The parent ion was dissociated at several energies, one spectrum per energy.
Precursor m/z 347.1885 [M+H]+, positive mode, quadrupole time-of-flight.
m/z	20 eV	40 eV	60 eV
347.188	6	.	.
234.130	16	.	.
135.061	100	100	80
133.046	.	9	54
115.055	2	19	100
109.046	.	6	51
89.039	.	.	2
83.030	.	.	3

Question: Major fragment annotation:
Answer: 234.130 C14H17FNO+, 135.061 C9H8F+, 133.046 C9H6F+, 109.046 C7H6F+
Question: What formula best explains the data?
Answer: C18H23FN4O2
Question: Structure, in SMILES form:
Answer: N1(CC=Cc2ccc(F)cc2)CC(OC)CC1c1n[nH]c(=O)n1CC
